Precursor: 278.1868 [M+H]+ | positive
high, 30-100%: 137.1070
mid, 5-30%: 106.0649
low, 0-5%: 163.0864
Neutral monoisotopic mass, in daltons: 277.1790. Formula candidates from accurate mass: C8H23N9S (-0.7 ppm), C15H23N3O2 (+1.8 ppm), C13H28NO3P (-4.2 ppm), C14H28ClNO2 (-4.8 ppm); 6 CHNOPSFCl formulas within 5 ppm. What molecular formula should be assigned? C15H23N3O2. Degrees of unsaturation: 6. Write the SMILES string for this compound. CC(c1ccccn1)N(C)C(=O)NCC1CCOCC1. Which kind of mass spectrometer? Orbitrap ID-X. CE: 20% (normalized).
